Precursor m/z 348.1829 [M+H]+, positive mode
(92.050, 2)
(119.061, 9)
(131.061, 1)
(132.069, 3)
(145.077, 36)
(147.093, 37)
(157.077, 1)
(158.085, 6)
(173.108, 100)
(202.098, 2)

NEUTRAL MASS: 347.1746
CANDIDATE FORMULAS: C13H27F2NO7 (+0.2 ppm), C14H26ClF4N3 (+1.4 ppm), C9H26FN7O4S (+1.5 ppm), C20H21N5O (+2.9 ppm), C18H31Cl2NO (-7.6 ppm); 38 CHNOPSFCl formulas within 10 ppm
FORMULA: C20H21N5O
SMILES: CCn1c(C(C)NCC(=O)Nc2ccc(C#N)cc2)nc2ccccc21
INSTRUMENT: Bruker timsTOF Pro 2
COLLISION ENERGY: 40 eV
CCS: 192.5
